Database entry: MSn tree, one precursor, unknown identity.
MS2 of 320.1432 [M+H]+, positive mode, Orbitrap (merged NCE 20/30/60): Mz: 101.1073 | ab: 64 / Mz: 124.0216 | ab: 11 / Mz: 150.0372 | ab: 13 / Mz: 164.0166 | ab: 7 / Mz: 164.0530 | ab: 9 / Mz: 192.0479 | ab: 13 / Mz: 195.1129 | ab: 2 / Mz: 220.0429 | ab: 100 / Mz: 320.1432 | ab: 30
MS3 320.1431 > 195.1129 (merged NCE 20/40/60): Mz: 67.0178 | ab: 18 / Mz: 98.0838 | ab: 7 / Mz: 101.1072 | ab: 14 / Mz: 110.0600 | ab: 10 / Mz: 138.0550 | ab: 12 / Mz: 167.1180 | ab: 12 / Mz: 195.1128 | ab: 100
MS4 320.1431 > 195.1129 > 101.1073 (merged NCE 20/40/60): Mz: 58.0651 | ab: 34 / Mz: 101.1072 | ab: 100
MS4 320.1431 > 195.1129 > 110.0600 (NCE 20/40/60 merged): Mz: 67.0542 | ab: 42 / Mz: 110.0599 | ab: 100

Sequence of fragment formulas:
C16H22N3O2S+ -(C6H7NS)-> C10H15N2O2+ -(C5H2O2)-> C5H13N2+
C16H22N3O2S+ -(C6H7NS)-> C10H15N2O2+ -(C4H7NO)-> C6H8NO+
Q: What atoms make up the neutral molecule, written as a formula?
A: C16H21N3O2S
Q: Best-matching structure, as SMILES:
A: CN1CCN(C(=O)CC2CSc3ccccc3NC2=O)CC1
Q: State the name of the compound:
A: 3-[2-(4-methyl-1-piperazinyl)-2-oxoethyl]-2,3-dihydro-1,5-benzothiazepin-4(5H)-one
